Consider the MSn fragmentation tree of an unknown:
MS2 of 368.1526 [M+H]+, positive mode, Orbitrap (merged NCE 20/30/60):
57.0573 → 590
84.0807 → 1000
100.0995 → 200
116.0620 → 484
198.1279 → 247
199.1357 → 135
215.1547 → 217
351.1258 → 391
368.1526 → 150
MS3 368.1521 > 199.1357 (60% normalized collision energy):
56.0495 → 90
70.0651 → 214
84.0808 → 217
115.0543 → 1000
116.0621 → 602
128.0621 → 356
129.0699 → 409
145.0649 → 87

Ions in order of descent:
C21H23ClN3O+ -(C7H6ClN2O)-> C14H17N+
Which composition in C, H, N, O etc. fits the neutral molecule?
C21H22ClN3O
What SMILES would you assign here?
c1cccc2c1C(Oc1ccc(C#N)cc1Cl)C(N1CCCC(N)C1)C2
